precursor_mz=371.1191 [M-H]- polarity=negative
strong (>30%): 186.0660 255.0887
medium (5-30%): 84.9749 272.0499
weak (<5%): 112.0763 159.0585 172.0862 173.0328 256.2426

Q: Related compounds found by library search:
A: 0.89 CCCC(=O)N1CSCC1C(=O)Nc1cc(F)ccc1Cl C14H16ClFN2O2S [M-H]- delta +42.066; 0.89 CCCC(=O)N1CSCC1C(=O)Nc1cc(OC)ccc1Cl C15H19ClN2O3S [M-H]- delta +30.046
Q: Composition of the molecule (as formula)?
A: C18H20N4O3S
Q: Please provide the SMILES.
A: CCCC(=O)N1CSCC1C(=O)Nc1ccc(Oc2ncccn2)cc1
Q: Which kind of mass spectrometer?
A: Bruker timsTOF Pro 2
Q: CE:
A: 40 eV
Q: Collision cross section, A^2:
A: 195.8
